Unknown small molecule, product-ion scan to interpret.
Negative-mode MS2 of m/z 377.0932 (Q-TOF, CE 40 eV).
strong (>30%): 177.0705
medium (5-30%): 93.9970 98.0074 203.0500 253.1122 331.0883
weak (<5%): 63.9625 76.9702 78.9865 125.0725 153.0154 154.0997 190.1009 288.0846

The [M+HCOO]- assignment implies a neutral mass of 377.0932 - 44.9982 = 332.0950 Da.
Formula: C12H20N4O3S2, -8.1 ppm, RDBE 5 (one of 80 candidates at 10 ppm).
Sub-formulas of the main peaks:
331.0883 C12H19N4O3S2-, loss of formic acid from the adduct (CH2O2)
253.1122 C11H17N4OS-, loss of C2H4O4S
203.0500 C7H11N2O3S-, loss of C6H10N2O2S
177.0705 C6H13N2O2S-, loss of C7H8N2O3S
125.0725 C6H9N2O-, loss of C7H12N2O4S2
98.0074 C4H4NS-, loss of C9H17N3O5S
93.9970 CH4NO2S-, loss of C12H17N3O3S
For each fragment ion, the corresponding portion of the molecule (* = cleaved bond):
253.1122 *N1CCCC(NC(=O)NCc2nc(C)cs2)C1
203.0500 *C(=O)NC1CCCN(S(C)(=O)=O)C1
177.0705 *NC1CCCN(S(C)(=O)=O)C1
125.0725 *C(=O)NC1CCCN(*)C1
So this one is 1-(1-methanesulfonylpiperidin-3-yl)-3-[(4-methyl-1,3-thiazol-2-yl)methyl]urea, C12H20N4O3S2, with SMILES Cc1csc(CNC(=O)NC2CCCN(S(C)(=O)=O)C2)n1.
